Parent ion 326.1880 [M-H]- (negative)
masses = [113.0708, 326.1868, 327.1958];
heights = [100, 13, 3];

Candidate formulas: C19H25N3O2 (+1.8 ppm), C17H30NO3P (-3.2 ppm), C16H29N3O2S (-8.5 ppm); 27 CHNOPSFCl formulas within 10 ppm
Formula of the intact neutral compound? C19H25N3O2
Can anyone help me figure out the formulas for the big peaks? 113.0708 C5H9N2O-
Connectivity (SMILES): O=C1CCN(C(=O)NCC2CC23CCCc2ccccc23)CCN1
Instrument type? Bruker timsTOF Pro 2
Which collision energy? 20/40 eV combined
CCS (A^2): 182.8
